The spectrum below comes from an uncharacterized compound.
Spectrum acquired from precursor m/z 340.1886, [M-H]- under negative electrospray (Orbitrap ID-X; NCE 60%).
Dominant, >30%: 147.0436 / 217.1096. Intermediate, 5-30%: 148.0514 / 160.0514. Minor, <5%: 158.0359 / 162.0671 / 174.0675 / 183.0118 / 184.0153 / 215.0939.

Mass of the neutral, [M-H]- basis: 340.1886 + 1.0073 = 341.1959 Da
Candidate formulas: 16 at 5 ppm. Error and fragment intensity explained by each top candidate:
C17H31N3S2 -0.2 ppm, 55%
C17H23N7O -1.6 ppm, 99%
C16H27N3O5 +2.4 ppm, 36%
C14H32FN3OS2 -3.5 ppm, 55%
C14H24FN7O2 -4.9 ppm, 96%
C17H23N7O explains the most fragment signal, so it is taken as the formula (-1.6 ppm, 10 rings plus double bonds).
The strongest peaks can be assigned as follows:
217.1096 C11H13N4O-, loss of C6H9N3
160.0514 C8H6N3O-, loss of C9H16N4
158.0359 C8H4N3O-, loss of C9H18N4
148.0514 C7H6N3O-, loss of C10H16N4
147.0436 C7H5N3O-, loss of C10H17N4
Correct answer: CC(C)c1n[nH]c(CN2CCN(c3cccc4[nH]c(=O)[nH]c34)CC2)n1 with formula C17H23N7O
